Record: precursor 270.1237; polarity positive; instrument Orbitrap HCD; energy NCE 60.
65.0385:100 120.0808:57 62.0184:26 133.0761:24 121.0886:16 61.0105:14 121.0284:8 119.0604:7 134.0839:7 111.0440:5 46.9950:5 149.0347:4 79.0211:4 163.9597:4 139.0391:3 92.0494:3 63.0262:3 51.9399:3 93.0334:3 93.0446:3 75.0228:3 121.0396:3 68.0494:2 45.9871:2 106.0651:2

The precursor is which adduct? [M+H]+. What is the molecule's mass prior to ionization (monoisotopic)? 269.1164. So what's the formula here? C15H15N3O2. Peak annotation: 133.0761 C8H9N2+, 121.0886 C8H11N+, 121.0284 C7H5O2+, 120.0808 C8H10N+, 119.0604 C7H7N2+. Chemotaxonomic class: Organoheterocyclic compounds / Azobenzenes. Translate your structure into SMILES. CN(C)c1ccc(N=Nc2ccc(C(=O)O)cc2)cc1.
